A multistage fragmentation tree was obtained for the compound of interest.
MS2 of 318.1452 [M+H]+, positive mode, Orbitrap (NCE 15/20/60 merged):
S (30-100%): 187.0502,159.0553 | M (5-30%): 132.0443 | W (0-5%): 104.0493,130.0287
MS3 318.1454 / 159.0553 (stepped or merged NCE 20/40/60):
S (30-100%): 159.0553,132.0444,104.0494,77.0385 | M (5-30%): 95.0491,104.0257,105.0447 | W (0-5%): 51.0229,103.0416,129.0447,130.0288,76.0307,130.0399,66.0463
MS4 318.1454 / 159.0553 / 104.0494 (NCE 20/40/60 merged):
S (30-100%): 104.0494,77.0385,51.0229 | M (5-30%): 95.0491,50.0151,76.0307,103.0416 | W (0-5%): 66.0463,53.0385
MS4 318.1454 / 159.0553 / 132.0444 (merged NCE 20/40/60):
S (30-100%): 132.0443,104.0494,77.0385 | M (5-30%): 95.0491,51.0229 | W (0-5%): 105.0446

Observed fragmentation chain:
C16H20N3O4+, minus C7H13NO3 gives C9H7N2O+, minus C2HNO gives C7H6N+
C16H20N3O4+, minus C7H13NO3 gives C9H7N2O+, minus CHN gives C8H6NO+
- Anyone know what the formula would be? C16H19N3O4
- Give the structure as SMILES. CC(C)CC(NC(=O)Cn1ncc2ccccc2c1=O)C(=O)O
